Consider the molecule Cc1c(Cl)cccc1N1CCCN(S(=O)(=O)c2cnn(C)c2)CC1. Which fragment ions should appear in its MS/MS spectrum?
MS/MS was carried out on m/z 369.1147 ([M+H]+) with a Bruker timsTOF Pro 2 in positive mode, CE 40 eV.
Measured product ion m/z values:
> 129.0702	58
> 145.0071	461
> 152.0266	93
> 154.0423	99
> 155.0497	85
> 156.0578	163
> 164.0360	79
> 166.0422	242
> 168.0572	288
> 178.0424	55
> 180.0569	232
> 182.0735	999
> 188.0495	57
> 192.0579	106
> 193.0656	165
> 194.0735	270
> 196.0760	88
> 209.0846	58
> 223.1001	157
> 369.1157	58
Collision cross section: 182.3
